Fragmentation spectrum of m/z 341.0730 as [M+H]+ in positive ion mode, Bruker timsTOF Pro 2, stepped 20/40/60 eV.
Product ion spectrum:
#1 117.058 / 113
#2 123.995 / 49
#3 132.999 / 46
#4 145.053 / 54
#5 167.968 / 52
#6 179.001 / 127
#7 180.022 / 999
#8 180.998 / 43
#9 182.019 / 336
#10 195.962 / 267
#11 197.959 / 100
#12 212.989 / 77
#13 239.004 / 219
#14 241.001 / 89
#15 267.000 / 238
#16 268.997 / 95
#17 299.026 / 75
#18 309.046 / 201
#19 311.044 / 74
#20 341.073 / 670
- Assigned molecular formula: C15H17ClN2O3S
- Report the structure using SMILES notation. CCCn1c(SC(C)C(=O)OC)nc2cc(Cl)ccc2c1=O
